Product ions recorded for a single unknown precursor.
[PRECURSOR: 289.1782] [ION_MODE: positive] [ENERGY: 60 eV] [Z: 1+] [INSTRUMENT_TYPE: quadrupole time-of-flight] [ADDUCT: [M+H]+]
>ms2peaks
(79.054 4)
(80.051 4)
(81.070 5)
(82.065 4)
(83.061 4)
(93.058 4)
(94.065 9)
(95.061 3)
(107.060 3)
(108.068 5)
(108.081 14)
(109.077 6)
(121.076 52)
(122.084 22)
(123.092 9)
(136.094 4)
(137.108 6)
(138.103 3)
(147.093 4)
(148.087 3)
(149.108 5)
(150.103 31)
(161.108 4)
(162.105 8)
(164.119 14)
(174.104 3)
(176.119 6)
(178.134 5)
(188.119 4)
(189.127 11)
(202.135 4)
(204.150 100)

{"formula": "C14H20N6O", "smiles": "CCc1nc(C)cc(N2CCC(O)(Cn3ccnn3)C2)n1"}
